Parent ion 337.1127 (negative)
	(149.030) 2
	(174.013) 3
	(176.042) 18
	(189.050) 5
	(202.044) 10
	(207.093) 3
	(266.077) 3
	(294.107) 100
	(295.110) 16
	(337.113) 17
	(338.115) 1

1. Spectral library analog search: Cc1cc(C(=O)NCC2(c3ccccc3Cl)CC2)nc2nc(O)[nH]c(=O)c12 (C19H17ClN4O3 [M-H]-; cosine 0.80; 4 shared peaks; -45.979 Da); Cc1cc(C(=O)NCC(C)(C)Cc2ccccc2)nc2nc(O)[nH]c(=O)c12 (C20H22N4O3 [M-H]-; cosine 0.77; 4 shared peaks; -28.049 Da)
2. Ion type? [M-H]-
3. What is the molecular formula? C18H18N4OS
4. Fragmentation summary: 294.107 C17H16N3S-; 202.044 C10H8N3S-; 189.050 C10H9N2S-; 176.042 C9H8N2S-
5. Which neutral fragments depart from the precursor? CHNO (isocyanic acid) to 294.107
6. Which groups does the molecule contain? amide, benzene ring, thiophene, pyrimidine
7. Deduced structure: NC(=O)C(Nc1ncnc2sc3c(c12)CCCC3)c1ccccc1
8. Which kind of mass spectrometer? Bruker timsTOF Pro 2
9. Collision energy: 20/40/60 eV combined
10. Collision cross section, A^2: 183.5
